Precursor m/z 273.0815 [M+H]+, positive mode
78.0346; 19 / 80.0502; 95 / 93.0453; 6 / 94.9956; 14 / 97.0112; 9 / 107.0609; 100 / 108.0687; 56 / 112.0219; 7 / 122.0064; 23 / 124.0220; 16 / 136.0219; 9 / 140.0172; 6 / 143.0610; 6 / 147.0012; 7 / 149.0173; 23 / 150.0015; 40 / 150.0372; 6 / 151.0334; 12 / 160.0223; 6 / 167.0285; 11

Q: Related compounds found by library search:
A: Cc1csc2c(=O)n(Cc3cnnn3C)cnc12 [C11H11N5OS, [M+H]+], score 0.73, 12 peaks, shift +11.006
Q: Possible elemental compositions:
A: C8H16O10 (-0.5 ppm), C18H9FN2 (-2.8 ppm), C9H20O5S2 (-3.6 ppm), C13H12N4OS (+3.8 ppm), C9H18ClFN2O2S (-7.1 ppm); 35 CHNOPSFCl formulas within 10 ppm
Q: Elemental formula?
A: C13H12N4OS
Q: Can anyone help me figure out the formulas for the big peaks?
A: 150.0015 C7H4NOS+; 108.0687 C6H8N2+; 107.0609 C6H7N2+
Q: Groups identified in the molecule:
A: thiophene, pyrimidine
Q: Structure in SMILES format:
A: c1sc2c(=O)n(Cc3cnc(C)nc3)cnc2c1C
Q: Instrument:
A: Bruker timsTOF Pro 2
Q: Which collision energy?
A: 60 eV
